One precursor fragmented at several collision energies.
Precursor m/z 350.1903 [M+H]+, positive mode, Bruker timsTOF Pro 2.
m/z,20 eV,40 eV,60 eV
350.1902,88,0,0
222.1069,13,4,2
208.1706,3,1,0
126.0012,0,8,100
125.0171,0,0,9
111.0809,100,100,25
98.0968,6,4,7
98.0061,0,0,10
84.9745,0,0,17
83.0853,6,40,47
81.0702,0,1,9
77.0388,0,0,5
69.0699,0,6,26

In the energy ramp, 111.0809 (C7H11O+) starts as the base peak and 126.0012 (C5H4NOS+) ends as it.
- What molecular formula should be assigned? C18H27N3O2S
- Proposed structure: C1CC1(C(=O)N1CCCCC(NC(=O)c2csnc2C)C1)C(C)C
- What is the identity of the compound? 3-methyl-N-[(3S)-1-[1-(propan-2-yl)cyclopropanecarbonyl]azepan-3-yl]-1,2-thiazole-4-carboxamide
